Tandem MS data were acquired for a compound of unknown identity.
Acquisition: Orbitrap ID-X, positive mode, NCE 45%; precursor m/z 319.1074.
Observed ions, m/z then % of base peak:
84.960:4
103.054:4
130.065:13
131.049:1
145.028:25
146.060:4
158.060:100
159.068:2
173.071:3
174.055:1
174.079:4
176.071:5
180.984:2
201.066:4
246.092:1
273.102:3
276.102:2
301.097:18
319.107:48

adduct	[M+H]+
neutral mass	318.1004
precursor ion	C19H15N2O3+
fragments	301.097 C19H13N2O2+, 176.071 C10H10NO2+, 158.060 C10H8NO+, 145.028 C9H5O2+, 130.065 C9H8N+
formula	C19H14N2O3
smiles	O=C(NCc1cncc(-c2ccoc2)c1)c1cc2ccccc2o1
